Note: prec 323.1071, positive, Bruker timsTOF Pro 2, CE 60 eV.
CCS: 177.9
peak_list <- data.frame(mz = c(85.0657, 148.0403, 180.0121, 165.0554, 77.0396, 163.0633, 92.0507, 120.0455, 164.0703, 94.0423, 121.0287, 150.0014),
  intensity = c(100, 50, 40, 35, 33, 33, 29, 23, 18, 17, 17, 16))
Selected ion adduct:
[M+H]+
Annotate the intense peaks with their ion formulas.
121.0287 C7H5O2+, 94.0423 C6H6O+, 85.0657 C5H9O+, 77.0396 C6H5+
Neutral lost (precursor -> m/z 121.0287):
C8H14N2O2S
Marker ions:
77.0396 = phenyl
Provide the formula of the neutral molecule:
C15H18N2O4S
In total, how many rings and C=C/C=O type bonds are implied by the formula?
8
Elucidated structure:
COc1ccc(-c2nnc(SC3CC(OC)C3)o2)cc1OC
